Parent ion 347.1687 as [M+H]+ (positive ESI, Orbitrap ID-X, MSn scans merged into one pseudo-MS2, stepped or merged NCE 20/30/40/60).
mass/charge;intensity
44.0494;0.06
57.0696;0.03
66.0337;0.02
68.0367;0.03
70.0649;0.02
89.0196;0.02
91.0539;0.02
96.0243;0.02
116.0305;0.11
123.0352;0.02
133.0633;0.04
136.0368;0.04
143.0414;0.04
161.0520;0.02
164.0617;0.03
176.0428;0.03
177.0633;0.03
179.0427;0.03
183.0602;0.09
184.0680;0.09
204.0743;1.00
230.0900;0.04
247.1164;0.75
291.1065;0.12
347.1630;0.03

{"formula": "C15H21F3N4O2", "fragments": "291.1065 C11H14F3N4O2+, 247.1164 C10H14F3N4+, 204.0743 C8H9F3N3+, 184.0680 C8H8F2N3+, 44.0494 C2H6N+", "diagnostic_ions": "57.0696 = butyl cation", "smiles": "Cc1cc(C(F)(F)F)nc(N2CCN(C(=O)OC(C)(C)C)CC2)n1", "name": "tert-butyl 4-[4-methyl-6-(trifluoromethyl)pyrimidin-2-yl]piperazine-1-carboxylate"}
